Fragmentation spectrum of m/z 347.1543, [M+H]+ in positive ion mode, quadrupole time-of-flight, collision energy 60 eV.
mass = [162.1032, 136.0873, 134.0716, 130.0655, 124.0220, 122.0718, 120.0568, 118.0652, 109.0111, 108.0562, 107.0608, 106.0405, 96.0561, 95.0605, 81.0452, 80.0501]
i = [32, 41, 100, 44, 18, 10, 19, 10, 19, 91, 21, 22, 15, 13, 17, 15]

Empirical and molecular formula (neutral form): C17H22N4O2S. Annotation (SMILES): CCS(=O)(=O)c1ccccc1N1CCCN(c2cccnn2)CC1.
